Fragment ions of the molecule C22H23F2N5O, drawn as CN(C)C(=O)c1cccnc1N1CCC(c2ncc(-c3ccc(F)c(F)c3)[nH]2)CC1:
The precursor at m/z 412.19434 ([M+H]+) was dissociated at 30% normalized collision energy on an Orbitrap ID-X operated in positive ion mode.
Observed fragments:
mid-size peaks, 5-30%: m/z 135.05487 [C7H7N2O+] 161.07014 [C9H9N2O+] 169.07575 [C11H9N2+] 245.08800 [C14H11F2N2+] 349.12576 [C20H15F2N4+] 412.19397 [C22H24F2N5O+]
big peaks, above 30% of base peak: m/z 187.08612 [C11H11N2O+] 233.08818 [C13H11F2N2+] 367.13599 [C20H17F2N4O+]
